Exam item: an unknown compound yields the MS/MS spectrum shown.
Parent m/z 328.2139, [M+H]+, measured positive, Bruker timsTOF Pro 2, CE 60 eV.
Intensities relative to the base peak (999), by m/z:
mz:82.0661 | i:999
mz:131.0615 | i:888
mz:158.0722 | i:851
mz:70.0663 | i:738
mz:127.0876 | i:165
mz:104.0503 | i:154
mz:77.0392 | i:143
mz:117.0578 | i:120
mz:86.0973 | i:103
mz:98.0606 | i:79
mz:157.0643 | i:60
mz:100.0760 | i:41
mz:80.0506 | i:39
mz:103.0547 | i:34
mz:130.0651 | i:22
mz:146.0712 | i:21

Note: [M+H]+ assumed; M = 328.2139 - 1.0073 = 327.2066 Da.
Candidates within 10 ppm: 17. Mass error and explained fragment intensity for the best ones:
C15H26FN5O2 -1.3 ppm, 59%
C18H25N5O +2.2 ppm, 100%
C16H30N3O2P -2.9 ppm, 59%
Fragment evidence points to C18H25N5O; deviation +2.2 ppm, 9 rings plus double bonds.
Fragment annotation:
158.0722 C9H8N3+, loss of C9H18N2O
127.0876 C6H11N2O+, loss of C12H15N3
82.0661 C5H8N+, loss of C13H18N4O
77.0392 C6H5+, loss of C12H21N5O; phenyl
70.0663 C4H8N+, loss of C14H18N4O; pyrrolinium (proline/pyrrolidine immonium)
Observed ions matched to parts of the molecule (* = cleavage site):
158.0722 *Cc1ncnn1-c1ccccc1
127.0876 *CN1CCCC1C(=O)N*
82.0661 *CN1CCCC1*
77.0392 *c1ccccc1
Pretty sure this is CC(C)(C)NC(=O)C1CCCN1Cc1ncnn1-c1ccccc1 - formula checks out as C18H25N5O.
